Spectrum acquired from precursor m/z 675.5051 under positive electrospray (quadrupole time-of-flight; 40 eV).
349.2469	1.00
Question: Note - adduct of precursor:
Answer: [2M+Na]+
Question: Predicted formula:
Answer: C18H34N2O3
Question: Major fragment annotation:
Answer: 349.2469 C18H34N2NaO3+
